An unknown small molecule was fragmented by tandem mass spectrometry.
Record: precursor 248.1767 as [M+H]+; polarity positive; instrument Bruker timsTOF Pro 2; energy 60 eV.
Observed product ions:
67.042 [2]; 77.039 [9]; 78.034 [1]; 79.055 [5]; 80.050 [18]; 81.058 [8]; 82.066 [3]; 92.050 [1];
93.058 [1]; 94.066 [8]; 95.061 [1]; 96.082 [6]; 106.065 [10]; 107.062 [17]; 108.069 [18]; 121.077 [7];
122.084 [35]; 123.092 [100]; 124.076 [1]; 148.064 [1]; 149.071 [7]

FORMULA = C14H21N3O
SMILES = CCC1(CNC(=O)Nc2c(C)cncc2C)CC1
